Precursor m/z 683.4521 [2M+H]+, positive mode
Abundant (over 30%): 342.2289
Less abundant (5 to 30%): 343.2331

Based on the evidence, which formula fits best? C19H27N5O
Which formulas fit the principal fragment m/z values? 342.2289 C19H28N5O+
Instrument: Bruker timsTOF Pro 2
CE: 20 eV
CCS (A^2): 270.5
